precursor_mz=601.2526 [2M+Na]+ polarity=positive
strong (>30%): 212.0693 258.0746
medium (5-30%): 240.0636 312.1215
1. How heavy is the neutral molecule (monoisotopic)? 289.1314
2. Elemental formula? C16H19NO4
3. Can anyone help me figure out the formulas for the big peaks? 312.1215 C16H19NNaO4+; 258.0746 C12H13NNaO4+; 240.0636 C12H11NNaO3+; 212.0693 C11H11NNaO2+
4. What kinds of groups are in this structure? ester; lactam; alcohol; benzene ring
5. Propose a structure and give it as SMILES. CC(O)(CN1Cc2ccccc2C1=O)C(=O)OCC1CC1
6. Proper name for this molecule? cyclopropylmethyl 2-hydroxy-2-methyl-3-(1-oxo-2,3-dihydro-1H-isoindol-2-yl)propanoate
7. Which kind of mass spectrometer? Bruker timsTOF Pro 2
8. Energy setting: 60 eV
9. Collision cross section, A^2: 241.6
